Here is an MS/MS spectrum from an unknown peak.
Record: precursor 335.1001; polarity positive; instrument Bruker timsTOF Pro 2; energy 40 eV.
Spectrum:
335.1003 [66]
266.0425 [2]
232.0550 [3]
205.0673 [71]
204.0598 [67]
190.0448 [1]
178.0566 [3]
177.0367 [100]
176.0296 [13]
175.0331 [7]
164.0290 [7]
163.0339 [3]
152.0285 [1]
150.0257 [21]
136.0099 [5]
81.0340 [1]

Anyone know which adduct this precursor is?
[M+H]+
Enter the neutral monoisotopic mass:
334.0922
What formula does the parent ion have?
C15H19N4OS2+
Write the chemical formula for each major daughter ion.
204.0598 C10H10N3S+, 175.0331 C9H7N2S+, 164.0290 C7H6N3S+, 150.0257 C7H6N2S+, 136.0099 C6H4N2S+
The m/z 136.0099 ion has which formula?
C6H4N2S+
Assign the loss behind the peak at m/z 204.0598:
C5H9NOS
What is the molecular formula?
C15H18N4OS2
Rings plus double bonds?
9
Anyone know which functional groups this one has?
amide; aniline nitrogen; thioether; pyrrolidine; thiophene; pyrimidine
Proposed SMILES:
O=C(C1CCCN1c1ncnc2ccsc12)N1CCSCC1
